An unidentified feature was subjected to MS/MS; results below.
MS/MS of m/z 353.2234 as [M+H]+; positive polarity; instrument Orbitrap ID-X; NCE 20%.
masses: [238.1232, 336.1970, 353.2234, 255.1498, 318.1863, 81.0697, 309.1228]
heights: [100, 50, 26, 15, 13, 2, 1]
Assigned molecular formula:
C22H28N2O2
Proposed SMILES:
CC(C)c1ccc(-c2ccc(NC3CCC(O)CC3)c(C(N)=O)c2)cc1
Compound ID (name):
Grp94 Inhibitor-1
